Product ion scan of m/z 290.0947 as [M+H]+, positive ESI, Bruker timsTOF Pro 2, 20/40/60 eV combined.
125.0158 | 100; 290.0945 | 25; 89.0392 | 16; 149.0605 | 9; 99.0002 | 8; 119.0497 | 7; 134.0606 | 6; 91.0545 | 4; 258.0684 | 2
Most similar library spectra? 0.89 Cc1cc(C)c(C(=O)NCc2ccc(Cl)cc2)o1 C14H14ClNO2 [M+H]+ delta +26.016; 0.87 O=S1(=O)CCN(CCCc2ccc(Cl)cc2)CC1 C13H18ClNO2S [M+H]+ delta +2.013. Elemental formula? C16H16ClNO2. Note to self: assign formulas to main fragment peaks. 149.0605 C9H9O2+, 134.0606 C8H8NO+, 125.0158 C7H6Cl+, 119.0497 C8H7O+, 91.0545 C7H7+, 89.0392 C7H5+. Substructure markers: 125.0158 = chlorobenzyl; 91.0545 = benzyl/tropylium. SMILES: COCc1cccc(C(=O)NCc2cccc(Cl)c2)c1.
